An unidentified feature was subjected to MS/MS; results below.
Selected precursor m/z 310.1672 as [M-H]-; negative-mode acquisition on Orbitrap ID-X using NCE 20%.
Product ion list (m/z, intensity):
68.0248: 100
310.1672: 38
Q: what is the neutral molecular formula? C17H21N5O
What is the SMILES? CC(C)C(Cn1ccnn1)NC(=O)Cn1ccc2ccccc21
